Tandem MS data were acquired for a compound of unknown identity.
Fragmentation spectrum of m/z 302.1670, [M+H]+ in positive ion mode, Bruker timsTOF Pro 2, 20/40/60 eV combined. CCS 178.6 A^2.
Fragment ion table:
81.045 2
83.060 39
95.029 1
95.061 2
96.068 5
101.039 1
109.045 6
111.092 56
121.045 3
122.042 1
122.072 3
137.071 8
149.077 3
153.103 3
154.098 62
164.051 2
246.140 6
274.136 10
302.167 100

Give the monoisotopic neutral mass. 301.1590. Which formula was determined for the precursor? C17H21FN3O+. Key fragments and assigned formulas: 154.098 C7H12N3O+; 111.092 C6H11N2+; 83.060 C4H7N2+. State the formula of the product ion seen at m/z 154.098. C7H12N3O+. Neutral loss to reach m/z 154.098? C10H9F. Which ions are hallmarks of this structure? 109.045 = fluorobenzyl. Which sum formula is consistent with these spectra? C17H20FN3O. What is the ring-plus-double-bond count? 9. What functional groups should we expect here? amide; benzene ring; pyrazole; aryl fluoride. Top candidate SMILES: CCc1cc(C(=O)NC2(c3cccc(F)c3)CCC2)n(C)n1.
